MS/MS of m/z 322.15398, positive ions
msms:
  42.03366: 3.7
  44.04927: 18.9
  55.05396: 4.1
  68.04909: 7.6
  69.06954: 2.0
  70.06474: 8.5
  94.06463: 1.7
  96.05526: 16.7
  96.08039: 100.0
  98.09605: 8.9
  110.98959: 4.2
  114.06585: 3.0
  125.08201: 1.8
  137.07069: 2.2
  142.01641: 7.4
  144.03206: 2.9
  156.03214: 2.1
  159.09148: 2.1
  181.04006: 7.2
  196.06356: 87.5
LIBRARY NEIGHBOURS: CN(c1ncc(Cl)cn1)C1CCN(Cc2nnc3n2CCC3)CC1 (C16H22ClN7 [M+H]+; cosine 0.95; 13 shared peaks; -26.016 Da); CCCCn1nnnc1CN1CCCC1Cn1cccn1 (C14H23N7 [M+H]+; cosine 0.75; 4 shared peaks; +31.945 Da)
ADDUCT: [M+H]+
NEUTRAL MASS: 321.1469
FORMULA: C14H20ClN7
SMILES: CN(c1ncc(Cl)cn1)C1CCN(Cc2ncnn2C)CC1
INSTRUMENT: Orbitrap ID-X
COLLISION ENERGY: 60% (normalized)
